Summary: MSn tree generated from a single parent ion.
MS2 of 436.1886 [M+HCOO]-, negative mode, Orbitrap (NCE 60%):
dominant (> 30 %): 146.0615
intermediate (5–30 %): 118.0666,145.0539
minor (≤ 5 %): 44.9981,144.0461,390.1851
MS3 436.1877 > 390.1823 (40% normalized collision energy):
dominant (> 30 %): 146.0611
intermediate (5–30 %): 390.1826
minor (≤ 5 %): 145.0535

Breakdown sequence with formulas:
C24H26N3O5- -(CH2O2)-> C23H24N3O3-
Formula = C23H25N3O3
Smiles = Cc1ccc(C(=O)N2CCC(NC(=O)Cc3ccc4c(c3)NC(=O)C4)CC2)cc1
